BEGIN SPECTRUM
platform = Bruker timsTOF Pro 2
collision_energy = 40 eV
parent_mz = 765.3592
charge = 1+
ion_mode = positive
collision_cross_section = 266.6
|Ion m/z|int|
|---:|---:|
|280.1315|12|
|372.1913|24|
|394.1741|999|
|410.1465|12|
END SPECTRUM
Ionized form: [2M+Na]+
Empirical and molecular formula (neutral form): C20H25N3O4
Precursor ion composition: C40H50N6NaO8+
Compound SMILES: COCc1nc(C2COCCN2C(=O)Cc2ccc3c(c2)CCCC3)no1
